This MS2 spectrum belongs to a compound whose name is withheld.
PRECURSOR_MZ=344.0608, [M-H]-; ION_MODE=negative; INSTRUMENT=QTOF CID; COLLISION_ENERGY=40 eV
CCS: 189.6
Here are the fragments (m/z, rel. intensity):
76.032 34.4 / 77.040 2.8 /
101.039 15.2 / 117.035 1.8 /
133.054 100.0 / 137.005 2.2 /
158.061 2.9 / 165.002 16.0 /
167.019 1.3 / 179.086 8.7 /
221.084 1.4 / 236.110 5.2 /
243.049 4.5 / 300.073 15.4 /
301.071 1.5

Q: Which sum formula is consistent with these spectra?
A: C17H15NO5S
Q: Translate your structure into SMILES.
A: CN(C(=O)c1ccc(C(=O)O)cc1)C1CS(=O)(=O)c2ccccc21
Q: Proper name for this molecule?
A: 4-[(1,1-dioxo-2,3-dihydro-1lambda6-benzothiophen-3-yl)(methyl)carbamoyl]benzoic acid
